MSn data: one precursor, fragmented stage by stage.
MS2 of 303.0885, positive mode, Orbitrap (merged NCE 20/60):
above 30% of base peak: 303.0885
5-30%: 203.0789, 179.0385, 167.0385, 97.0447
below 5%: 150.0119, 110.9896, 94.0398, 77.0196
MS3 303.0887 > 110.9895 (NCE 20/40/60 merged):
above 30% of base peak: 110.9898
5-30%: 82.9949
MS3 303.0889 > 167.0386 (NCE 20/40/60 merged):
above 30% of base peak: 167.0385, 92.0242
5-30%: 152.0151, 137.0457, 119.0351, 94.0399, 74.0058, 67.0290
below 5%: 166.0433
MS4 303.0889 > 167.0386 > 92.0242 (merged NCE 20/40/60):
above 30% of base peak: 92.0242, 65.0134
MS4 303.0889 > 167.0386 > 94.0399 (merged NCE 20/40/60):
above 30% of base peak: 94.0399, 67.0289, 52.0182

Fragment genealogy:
C12H14F3N4S+ -(C6H7F3)-> C6H7N4S+
Identify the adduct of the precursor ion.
[M+H]+
Molecular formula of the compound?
C12H13F3N4S
Tentative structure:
CSc1ncc(C#N)c(N2CCC(C(F)(F)F)CC2)n1
